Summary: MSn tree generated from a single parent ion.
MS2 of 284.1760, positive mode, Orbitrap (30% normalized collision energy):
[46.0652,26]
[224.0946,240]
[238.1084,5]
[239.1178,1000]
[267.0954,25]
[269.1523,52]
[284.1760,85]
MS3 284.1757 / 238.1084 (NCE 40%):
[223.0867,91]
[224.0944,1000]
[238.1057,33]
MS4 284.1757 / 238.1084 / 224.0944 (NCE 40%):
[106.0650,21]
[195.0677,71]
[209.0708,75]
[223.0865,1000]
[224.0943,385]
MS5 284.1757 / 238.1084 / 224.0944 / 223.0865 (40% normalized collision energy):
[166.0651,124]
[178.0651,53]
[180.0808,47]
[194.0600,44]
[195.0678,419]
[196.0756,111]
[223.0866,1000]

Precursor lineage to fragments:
C17H22N3O+, minus C2H8N gives C15H14N2O+, minus CH2 gives C14H12N2O+, minus H gives C14H11N2O+
1. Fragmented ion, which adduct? [M+H]+
2. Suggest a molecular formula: C17H21N3O
3. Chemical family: Biphenyls and derivatives
4. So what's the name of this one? Atglistatin
5. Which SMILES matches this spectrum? c1cc(N(C)C)ccc1-c1cccc(NC(=O)N(C)C)c1
